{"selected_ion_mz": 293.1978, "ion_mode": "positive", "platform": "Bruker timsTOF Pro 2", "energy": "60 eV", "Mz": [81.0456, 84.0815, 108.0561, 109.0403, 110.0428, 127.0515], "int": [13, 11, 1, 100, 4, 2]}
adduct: [M+H]+
formula: C15H24N4O2
fragments: 109.0403 C5H5N2O+; 84.0815 C5H10N+; 81.0456 C4H5N2+
smiles: C(C)(C)CC(=O)N1CCC(NC(=O)c2c[nH]c(C)n2)CC1
